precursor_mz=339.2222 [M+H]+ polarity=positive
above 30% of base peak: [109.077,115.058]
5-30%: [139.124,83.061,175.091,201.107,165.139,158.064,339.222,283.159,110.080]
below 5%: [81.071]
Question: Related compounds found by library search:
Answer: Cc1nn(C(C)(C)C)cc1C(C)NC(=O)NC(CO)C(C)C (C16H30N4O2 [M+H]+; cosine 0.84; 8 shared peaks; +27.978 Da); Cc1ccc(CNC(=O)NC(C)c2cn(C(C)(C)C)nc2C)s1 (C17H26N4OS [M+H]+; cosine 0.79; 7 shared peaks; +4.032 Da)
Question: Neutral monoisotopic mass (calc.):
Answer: 338.2140
Question: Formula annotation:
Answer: C17H30N4OS
Question: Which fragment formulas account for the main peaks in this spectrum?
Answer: 201.107 C9H17N2OS+, 175.091 C7H15N2OS+, 165.139 C10H17N2+, 158.064 C7H12NOS+, 139.124 C8H15N2+, 115.058 C6H11S+, 109.077 C6H9N2+, 83.061 C4H7N2+
Question: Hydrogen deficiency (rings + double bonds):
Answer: 5
Question: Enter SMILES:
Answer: Cc1nn(C(C)(C)C)cc1C(C)NC(=O)NCC1(C)CCCS1
Question: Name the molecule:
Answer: 1-[1-(1-tert-butyl-3-methyl-1H-pyrazol-4-yl)ethyl]-3-[(2-methylthiolan-2-yl)methyl]urea
Question: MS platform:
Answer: Bruker timsTOF Pro 2
Question: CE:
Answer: stepped 20/40/60 eV
Question: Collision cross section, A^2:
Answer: 188.1
